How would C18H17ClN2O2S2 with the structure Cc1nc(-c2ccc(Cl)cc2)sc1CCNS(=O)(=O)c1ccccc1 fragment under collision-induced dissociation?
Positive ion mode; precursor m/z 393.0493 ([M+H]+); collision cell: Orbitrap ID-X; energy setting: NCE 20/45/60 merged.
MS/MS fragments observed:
	58.995; 5%
	65.038; 15%
	95.049; 6%
	99.026; 17%
	188.053; 14%
	223.022; 49%
	236.029; 60%
	393.049; 100%
